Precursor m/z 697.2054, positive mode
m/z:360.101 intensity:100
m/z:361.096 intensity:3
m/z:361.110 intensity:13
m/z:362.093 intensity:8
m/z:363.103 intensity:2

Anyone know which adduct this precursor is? [2M+Na]+. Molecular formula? C15H19N3O4S. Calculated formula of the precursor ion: C30H38N6NaO8S2+. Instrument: Bruker timsTOF Pro 2. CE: 40 eV. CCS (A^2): 250.8.
